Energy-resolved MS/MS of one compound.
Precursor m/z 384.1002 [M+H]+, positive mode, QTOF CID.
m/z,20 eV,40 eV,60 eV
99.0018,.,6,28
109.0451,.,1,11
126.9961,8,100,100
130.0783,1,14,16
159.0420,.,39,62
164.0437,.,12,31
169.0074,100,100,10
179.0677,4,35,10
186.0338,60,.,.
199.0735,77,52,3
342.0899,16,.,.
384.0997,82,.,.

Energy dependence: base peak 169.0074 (C6H5N2O2S+) at low CE -> 126.9961 (C4H3N2OS+) at high CE.
Fragments: 342.0899 C15H15F3N3OS+; 199.0735 C11H10F3+; 169.0074 C6H5N2O2S+; 159.0420 C8H6F3+; 126.9961 C4H3N2OS+; 109.0451 C7H6F+
Formula: C17H16F3N3O2S
Smiles: CC(=O)Nc1nc(C(=O)NC2CC(c3ccc(C(F)(F)F)cc3)C2)cs1
